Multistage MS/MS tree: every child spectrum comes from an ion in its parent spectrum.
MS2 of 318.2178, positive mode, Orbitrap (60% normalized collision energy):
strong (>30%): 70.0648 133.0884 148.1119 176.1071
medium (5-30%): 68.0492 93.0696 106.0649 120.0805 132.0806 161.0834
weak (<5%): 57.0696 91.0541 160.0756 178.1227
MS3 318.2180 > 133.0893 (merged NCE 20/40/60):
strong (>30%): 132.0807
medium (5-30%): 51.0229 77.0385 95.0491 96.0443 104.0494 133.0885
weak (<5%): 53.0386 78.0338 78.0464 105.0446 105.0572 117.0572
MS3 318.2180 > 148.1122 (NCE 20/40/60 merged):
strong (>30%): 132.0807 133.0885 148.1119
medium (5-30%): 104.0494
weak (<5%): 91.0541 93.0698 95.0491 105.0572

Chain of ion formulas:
C18H28N3O2+ -(C9H17N2O2)-> C9H11N+
C18H28N3O2+ -(C8H14N2O2)-> C10H14N+
Question: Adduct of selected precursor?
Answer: [M+H]+
Question: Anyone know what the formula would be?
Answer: C18H27N3O2
Question: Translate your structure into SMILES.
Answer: CCc1nc(C(C)C)ccc1C(=O)N1CCCN(C(C)=O)CC1
